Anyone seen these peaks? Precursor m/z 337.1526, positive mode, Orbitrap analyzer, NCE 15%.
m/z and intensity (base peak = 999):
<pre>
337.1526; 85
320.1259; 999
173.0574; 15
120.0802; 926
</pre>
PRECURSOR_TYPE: [M+H]+. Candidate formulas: C18H19F3N2O (+1.1 ppm), C16H16N8O (+1.8 ppm), C15H21ClN6O (-3.6 ppm), C15H26ClFN2OS (+4.4 ppm); 27 CHNOPSFCl formulas within 5 ppm. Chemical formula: C18H19F3N2O. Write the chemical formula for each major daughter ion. 320.1259 C18H17F3NO+, 120.0802 C8H10N+. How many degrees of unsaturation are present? 9. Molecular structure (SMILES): c1ccccc1C(N)CNC(=O)CC(c1ccccc1)C(F)(F)F.
